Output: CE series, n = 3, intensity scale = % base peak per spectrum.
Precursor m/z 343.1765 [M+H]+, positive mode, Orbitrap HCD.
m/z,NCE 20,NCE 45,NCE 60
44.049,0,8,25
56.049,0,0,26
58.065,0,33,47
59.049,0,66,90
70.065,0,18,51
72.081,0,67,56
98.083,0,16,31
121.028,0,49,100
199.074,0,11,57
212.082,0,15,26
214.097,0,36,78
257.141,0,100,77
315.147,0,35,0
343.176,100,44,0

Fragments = 315.147 C16H19N4O3+; 257.141 C14H17N4O+; 214.097 C12H12N3O+; 212.082 C12H10N3O+; 199.074 C11H9N3O+; 98.083 C5H10N2+; 72.081 C4H10N+; 70.065 C4H8N+
Formula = C18H22N4O3
Smiles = CCOCC(=O)N1CCN(c2cc(=O)[nH]nc2-c2ccccc2)CC1
